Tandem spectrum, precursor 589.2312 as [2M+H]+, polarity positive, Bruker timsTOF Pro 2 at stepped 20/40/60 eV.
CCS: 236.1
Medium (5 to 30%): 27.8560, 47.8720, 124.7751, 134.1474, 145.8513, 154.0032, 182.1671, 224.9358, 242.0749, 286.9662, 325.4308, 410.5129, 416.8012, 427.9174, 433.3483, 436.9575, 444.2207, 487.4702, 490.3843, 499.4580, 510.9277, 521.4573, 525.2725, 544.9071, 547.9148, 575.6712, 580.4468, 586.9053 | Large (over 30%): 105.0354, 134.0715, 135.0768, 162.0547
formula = C16H14N4O2
precursor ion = C32H29N8O4+
fragments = 162.0547 C9H8NO2+; 134.0715 C7H8N3+; 105.0354 C7H5O+
diagnostic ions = 105.0354 = benzoyl
rdbe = 12
groups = amide; benzene ring; pyrazole
smiles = O=C(CNC(=O)c1ccccc1)Nc1cccc2[nH]ncc12
